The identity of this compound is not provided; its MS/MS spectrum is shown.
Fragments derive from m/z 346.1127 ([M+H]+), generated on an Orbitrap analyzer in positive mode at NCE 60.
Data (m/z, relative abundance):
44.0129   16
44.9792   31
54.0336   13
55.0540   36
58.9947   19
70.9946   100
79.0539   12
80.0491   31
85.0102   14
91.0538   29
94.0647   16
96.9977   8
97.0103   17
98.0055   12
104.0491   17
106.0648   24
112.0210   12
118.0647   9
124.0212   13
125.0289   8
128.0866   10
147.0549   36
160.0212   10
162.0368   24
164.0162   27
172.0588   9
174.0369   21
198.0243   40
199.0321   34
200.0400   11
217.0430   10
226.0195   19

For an [M+H]+ ion, the uncharged species has mass 346.1127 - 1.0073 = 345.1054 Da.
There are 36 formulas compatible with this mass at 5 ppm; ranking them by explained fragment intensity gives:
C16H16FN5OS -1.6 ppm, 100%
C18H20ClN3S -3.5 ppm, 95%
C13H17F2N5O2S -4.9 ppm, 95%
C15H23NO4S2 -4.1 ppm, 87%
Under C16H16FN5OS, m/z 44.0129 reads as CH2NO+; under C18H20ClN3S it has no valid formula.
Fragment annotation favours C16H16FN5OS, with a -1.6 ppm error and RDBE of 11.
Main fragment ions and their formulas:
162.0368 C9H8NS+, loss of C7H9FN4O
104.0491 C7H6N+, loss of C9H11FN4OS
94.0647 C6H8N+, loss of C10H9FN4OS
55.0540 C4H7+, loss of C12H10FN5OS
44.0129 CH2NO+, loss of C15H15FN4S
Fragments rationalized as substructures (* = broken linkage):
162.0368 *c1cccc(-c2nc(*)cs2)c1
55.0540 *CCCC*
The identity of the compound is NC(=O)c1cccc(-c2nc(-c3cn(CCCCF)nn3)cs2)c1, formula C16H16FN5OS.
